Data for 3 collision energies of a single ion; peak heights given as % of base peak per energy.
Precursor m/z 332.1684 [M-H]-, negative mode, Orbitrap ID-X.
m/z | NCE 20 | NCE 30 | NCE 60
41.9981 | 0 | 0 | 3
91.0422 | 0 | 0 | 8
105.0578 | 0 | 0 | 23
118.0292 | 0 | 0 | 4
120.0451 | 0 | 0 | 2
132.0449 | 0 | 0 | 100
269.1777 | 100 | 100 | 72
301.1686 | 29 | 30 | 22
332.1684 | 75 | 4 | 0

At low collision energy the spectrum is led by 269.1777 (C18H23NO-); at high energy, 132.0449 (C8H6NO-) takes over.
- Main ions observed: 269.1777 C18H23NO-, 132.0449 C8H6NO-, 105.0578 C7H7N-
- Identify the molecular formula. C19H27NO2S
- Write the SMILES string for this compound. C[S+]([O-])Cc1cccc(NC(=O)C2CCC3CCCCC3C2)c1
